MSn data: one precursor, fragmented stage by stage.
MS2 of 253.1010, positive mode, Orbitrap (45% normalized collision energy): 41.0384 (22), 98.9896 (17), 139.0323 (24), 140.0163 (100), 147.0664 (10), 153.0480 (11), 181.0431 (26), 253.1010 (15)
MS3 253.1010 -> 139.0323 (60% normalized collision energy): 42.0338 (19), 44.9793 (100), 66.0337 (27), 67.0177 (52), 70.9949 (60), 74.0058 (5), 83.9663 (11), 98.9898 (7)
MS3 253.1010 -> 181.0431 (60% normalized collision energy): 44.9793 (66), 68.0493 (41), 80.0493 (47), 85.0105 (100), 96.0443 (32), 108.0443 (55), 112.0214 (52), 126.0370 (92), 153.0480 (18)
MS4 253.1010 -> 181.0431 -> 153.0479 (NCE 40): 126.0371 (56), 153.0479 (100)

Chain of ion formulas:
C12H17N2O2S+ -(C6H10O2)-> C6H7N2S+
C12H17N2O2S+ -(C4H8O)-> C8H9N2OS+ -(CO)-> C7H9N2S+
{"adduct": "[M+H]+", "formula": "C12H16N2O2S", "smiles": "Cc1nsc(C)c1C(=O)N(C1CC1)C1COC1"}
